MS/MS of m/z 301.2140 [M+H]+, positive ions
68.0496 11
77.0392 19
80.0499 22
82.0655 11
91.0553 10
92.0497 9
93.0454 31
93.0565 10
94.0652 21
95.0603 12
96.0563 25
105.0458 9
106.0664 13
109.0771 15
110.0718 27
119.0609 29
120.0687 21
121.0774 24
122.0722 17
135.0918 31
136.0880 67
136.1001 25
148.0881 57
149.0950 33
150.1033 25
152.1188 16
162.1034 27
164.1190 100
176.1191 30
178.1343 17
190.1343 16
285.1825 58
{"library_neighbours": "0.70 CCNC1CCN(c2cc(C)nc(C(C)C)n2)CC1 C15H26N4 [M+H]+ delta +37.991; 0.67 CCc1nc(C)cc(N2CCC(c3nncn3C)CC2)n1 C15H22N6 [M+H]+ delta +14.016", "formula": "C16H24N6", "smiles": "Cc1cc(N2CCC(c3cc(N)[nH]n3)CC2)nc(C(C)C)n1", "name": "3-{1-[6-methyl-2-(propan-2-yl)pyrimidin-4-yl]piperidin-4-yl}-1H-pyrazol-5-amine", "instrument": "Bruker timsTOF Pro 2", "collision_energy": "60 eV", "ccs": "179.5"}
